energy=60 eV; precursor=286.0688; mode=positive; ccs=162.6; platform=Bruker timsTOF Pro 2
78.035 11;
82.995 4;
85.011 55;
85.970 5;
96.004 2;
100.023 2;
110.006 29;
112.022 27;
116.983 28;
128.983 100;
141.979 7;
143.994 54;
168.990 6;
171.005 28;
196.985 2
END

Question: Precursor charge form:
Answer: [M+H]+
Question: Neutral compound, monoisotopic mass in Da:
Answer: 285.0606
Question: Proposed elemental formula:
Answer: C11H15N3O2S2
Question: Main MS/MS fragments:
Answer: 171.005 C6H7N2S2+; 168.990 C6H5N2S2+; 141.979 C5H4NS2+; 78.035 C5H4N+
Question: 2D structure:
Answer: Cc1cc2sc(NC(=O)NC(C)(C)CO)nc2s1
